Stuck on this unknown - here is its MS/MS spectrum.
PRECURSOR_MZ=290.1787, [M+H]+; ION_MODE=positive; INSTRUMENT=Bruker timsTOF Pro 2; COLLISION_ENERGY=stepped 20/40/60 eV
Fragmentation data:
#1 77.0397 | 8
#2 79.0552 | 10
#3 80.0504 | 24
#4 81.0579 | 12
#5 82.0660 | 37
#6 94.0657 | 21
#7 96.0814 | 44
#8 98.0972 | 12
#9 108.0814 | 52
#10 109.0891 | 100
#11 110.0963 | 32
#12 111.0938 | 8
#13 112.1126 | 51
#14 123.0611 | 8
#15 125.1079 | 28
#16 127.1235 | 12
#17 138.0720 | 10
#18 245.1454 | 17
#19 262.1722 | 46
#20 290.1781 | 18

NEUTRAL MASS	289.1703
PRECURSOR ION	C15H21FN5+
FRAGMENTS	112.1126 C7H14N+; 96.0814 C6H10N+; 82.0660 C5H8N+
DIAGNOSTIC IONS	77.0397 = phenyl
FORMULA	C15H20FN5
RDBE	8
GROUPS	secondary amine, benzene ring, piperidine, aryl fluoride
NAME	4-{2-[5-(4-fluoro-3-methylphenyl)-2H-1,2,3,4-tetrazol-2-yl]ethyl}piperidine
SMILES	Cc1cc(-c2nnn(CCC3CCNCC3)n2)ccc1F
